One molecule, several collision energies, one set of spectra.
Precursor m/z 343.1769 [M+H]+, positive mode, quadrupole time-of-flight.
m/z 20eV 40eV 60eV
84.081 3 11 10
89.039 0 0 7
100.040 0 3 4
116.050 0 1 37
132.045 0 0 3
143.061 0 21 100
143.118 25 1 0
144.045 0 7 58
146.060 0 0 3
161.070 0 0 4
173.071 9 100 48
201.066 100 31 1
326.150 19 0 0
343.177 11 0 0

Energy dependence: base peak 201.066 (C11H9N2O2+) at low CE -> 143.061 (C9H7N2+) at high CE.
FRAGMENTS	326.150 C18H20N3O3+; 201.066 C11H9N2O2+; 173.071 C10H9N2O+; 144.045 C9H6NO+; 143.118 C7H15N2O+; 143.061 C9H7N2+; 84.081 C5H10N+
FORMULA	C18H22N4O3
SMILES	c12cccc(C)c1ncn(CC(=O)N1CCCCC1CC(N)=O)c2=O
NAME	2-{1-[2-(8-methyl-4-oxo-3,4-dihydroquinazolin-3-yl)acetyl]piperidin-2-yl}acetamide
